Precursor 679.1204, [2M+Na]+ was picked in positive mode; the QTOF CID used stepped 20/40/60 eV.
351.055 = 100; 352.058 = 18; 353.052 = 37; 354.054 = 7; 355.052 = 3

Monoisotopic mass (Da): 328.0648
Which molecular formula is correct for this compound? C14H17ClN2O3S
